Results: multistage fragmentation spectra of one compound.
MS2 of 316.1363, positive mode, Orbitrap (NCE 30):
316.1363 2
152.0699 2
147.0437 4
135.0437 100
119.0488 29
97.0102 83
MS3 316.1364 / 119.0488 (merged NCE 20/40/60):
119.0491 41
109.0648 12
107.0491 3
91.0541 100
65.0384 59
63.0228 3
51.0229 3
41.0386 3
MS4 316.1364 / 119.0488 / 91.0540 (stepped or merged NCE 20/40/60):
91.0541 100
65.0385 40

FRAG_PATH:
C18H22NO2S+, minus C10H15NOS gives C8H7O+, minus CO gives C7H7+
adduct	[M+H]+
formula	C18H21NO2S
smiles	Cc1ccccc1C(=O)N(Cc1cccs1)C1CCOCC1
